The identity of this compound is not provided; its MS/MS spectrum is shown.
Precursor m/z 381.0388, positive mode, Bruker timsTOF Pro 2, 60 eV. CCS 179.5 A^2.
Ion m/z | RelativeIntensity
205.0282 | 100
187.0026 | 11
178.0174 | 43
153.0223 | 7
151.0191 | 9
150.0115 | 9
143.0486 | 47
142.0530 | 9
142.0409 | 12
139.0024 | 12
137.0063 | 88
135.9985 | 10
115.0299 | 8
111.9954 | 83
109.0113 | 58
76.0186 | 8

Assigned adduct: [M+H]+. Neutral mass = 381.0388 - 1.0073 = 380.0315 Da.
A 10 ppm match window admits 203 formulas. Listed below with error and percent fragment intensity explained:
C15H12N2O8S +0.2 ppm, 100%
C17H9FN6S2 +0.3 ppm, 100%
C16H11ClF2N4OS +1.3 ppm, 100%
Fragments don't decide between C16H11ClF2N4OS and C15H12N2O8S here. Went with C16H11ClF2N4OS (+1.3 ppm, RDBE 12).
How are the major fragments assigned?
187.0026 C8H5F2OS+, loss of C8H7ClN4
137.0063 C7H5OS+, loss of C9H7ClF2N4
111.9954 C5H3ClN+, loss of C11H9F2N3OS
76.0186 C5H2N+, loss of C11H10ClF2N3OS
Final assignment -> N-[1-(3-chloropyridin-2-yl)-1H-pyrazol-3-yl]-2-[(difluoromethyl)sulfanyl]benzamide, C16H11ClF2N4OS, O=C(Nc1ccn(-c2ncccc2Cl)n1)c1ccccc1SC(F)F
